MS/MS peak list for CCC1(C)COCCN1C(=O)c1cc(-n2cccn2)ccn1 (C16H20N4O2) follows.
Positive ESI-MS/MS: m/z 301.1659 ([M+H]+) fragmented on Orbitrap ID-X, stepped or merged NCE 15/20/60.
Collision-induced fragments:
strong (>30%): 215.0929 [C11H11N4O+] 162.0659
medium (5-30%): 144.0553 [C8H6N3+] 171.0663 [C9H7N4+] 233.1036 [C11H13N4O2+] 190.0612 301.1662 [C16H21N4O2+] 45.0333 [C2H5O+]
weak (<5%): 69.0444 [C3H5N2+] 76.0179 [C5H2N+]
